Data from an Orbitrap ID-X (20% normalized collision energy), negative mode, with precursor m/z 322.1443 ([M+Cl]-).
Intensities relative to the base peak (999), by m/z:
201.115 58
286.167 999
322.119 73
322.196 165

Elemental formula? C15H21N5O
Annotate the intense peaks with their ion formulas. 286.167 C15H20N5O-; 201.115 C11H13N4-
How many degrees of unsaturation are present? 8
